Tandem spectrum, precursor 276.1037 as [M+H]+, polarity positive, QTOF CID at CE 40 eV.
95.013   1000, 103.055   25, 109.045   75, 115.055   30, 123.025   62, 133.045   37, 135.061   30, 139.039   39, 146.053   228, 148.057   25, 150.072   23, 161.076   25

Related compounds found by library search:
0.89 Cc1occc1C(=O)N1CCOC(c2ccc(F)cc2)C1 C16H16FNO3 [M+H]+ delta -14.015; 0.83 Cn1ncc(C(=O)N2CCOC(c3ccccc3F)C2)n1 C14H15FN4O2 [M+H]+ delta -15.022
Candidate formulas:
C15H14FNO3 (+2.4 ppm), C11H13N7S (+4.0 ppm), C7H18FN3O5S (+4.7 ppm); 29 CHNOPSFCl formulas within 10 ppm
Candidate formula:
C15H14FNO3
Key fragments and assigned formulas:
146.053 C10H7F+; 109.045 C7H6F+; 95.013 C5H3O2+
Any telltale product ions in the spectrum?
109.045 = fluorobenzyl
Assigned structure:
O=C(c1ccco1)N1CCOC(c2ccc(F)cc2)C1
